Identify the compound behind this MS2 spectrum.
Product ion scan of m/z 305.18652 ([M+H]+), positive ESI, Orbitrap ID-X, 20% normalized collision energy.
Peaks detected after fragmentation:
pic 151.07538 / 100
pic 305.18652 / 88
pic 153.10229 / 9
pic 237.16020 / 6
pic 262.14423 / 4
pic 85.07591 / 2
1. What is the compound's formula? C17H24N2O3
2. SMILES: COc1cc(CN2CCN(C(=O)C3CC3)CC2)cc(OC)c1
